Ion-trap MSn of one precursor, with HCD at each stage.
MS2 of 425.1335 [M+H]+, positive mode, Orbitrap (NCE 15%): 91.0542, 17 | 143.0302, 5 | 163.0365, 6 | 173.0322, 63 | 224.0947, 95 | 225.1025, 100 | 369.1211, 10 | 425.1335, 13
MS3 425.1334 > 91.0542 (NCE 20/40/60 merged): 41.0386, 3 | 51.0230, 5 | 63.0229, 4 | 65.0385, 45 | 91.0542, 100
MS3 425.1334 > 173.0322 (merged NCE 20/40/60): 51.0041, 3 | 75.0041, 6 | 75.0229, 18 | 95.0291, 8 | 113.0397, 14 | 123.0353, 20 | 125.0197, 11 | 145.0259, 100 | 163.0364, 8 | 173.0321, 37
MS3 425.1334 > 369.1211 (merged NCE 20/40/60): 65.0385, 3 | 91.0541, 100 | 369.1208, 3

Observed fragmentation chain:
C21H16F3N6O+ -(C14H9F3N6O)-> C7H7+
Chemical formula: C21H15F3N6O
SMILES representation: O=C(c1nnn(-c2ccc(C(F)(F)F)cc2)n1)N(Cc1ccccc1)c1ccccn1
